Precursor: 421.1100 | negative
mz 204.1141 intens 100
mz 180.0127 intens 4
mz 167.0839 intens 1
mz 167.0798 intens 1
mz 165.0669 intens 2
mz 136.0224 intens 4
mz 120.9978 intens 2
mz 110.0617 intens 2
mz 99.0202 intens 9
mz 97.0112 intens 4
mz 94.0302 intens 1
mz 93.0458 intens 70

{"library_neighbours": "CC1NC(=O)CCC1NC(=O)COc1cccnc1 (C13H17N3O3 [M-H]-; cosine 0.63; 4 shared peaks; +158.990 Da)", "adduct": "[M+Cl]-", "formula": "C19H22N4O3S", "fragments": "204.1141 C11H14N3O-; 99.0202 C3H3N2O2-; 93.0458 C5H5N2-", "groups": "amide, pyridine, piperidine, thiophene", "smiles": "Cc1ccc(C(=O)NCC(=O)N2CCC(C(=O)Nc3ccncc3)CC2)s1", "name": "1-{2-[(5-methylthiophen-2-yl)formamido]acetyl}-N-(pyridin-4-yl)piperidine-4-carboxamide", "instrument": "Bruker timsTOF Pro 2", "collision_energy": "60 eV", "ccs": "283.3"}
